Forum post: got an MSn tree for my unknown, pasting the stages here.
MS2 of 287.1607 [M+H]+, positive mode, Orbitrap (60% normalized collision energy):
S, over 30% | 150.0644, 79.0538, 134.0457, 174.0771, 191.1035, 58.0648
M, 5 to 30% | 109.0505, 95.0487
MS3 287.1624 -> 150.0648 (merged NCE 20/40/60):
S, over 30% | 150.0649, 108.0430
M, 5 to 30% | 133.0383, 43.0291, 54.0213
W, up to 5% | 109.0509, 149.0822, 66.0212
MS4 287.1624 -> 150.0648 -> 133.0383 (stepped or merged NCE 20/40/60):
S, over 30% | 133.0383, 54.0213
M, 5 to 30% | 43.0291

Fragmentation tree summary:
C14H19N6O+ -(C9H13O)-> C5H6N6+ -(H3N)-> C5H3N5+
Elemental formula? C14H18N6O
Can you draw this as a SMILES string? Nc1nc(NC2CC2)c2ncn(C3C=CC(CO)C3)c2n1
Record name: abacavir
